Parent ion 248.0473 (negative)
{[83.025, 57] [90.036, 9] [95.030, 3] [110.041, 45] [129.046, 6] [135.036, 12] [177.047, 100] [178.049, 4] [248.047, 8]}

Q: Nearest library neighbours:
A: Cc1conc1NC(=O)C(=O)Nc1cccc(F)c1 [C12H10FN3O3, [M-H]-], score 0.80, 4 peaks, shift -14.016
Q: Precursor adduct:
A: [M-H]-
Q: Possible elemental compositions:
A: C7H7N9S (+0.3 ppm), C11H8FN3O3 (-1.6 ppm), C7H12F4NO2P (+1.6 ppm), C7H4FN9O (+9.2 ppm); 22 CHNOPSFCl formulas within 10 ppm
Q: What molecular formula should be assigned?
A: C11H8FN3O3
Q: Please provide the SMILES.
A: O=C(Nc1cccc(F)c1)C(=O)Nc1ccon1
Q: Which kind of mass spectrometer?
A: Bruker timsTOF Pro 2
Q: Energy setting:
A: 20/40/60 eV combined
Q: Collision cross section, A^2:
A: 151.3
